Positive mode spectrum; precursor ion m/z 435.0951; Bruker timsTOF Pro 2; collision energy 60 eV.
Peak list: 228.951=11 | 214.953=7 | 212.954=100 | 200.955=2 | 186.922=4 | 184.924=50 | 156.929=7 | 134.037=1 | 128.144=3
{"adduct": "[M+H]+", "neutral_mass": "434.0875", "precursor_ion": "C17H28BrN2O4S+", "fragments": "212.954 C8H6BrO2+, 184.924 C6H2BrO2+, 156.929 C5H2BrO+, 128.144 C8H18N+", "formula": "C17H27BrN2O4S", "rdbe": "5", "groups": "tertiary amine, sulfonamide, benzene ring, aryl bromide", "smiles": "c12cc(S(=O)(=O)NCC(C(CC)CC)N(C)C)c(Br)cc1OCCO2", "name": "7-bromo-N-[2-(dimethylamino)-3-ethylpentyl]-2,3-dihydro-1,4-benzodioxine-6-sulfonamide"}
